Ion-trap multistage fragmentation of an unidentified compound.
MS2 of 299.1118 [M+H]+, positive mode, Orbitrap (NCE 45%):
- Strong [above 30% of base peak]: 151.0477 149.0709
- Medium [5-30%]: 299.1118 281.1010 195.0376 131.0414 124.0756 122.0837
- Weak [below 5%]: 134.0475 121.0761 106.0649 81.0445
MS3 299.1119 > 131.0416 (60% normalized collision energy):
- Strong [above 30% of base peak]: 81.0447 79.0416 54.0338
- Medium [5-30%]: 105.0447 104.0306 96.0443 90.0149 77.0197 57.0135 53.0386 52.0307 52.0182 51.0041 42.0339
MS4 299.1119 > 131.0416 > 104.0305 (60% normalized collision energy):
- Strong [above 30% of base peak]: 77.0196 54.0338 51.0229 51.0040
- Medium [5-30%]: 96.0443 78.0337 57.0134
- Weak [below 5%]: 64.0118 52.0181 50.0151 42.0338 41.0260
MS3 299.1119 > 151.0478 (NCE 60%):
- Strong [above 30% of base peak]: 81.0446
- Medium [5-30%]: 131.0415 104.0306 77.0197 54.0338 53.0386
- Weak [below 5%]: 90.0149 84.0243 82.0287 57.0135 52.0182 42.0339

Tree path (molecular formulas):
C13H14F3N4O+ -(C8H9FN2O)-> C5H5F2N2+ -(CHN)-> C4H4F2N+
C13H14F3N4O+ -(C8H8N2O)-> C5H6F3N2+
Question: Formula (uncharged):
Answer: C13H13F3N4O
Question: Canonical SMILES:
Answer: CCc1ccncc1NC(=O)c1ccn(CC(F)(F)F)n1
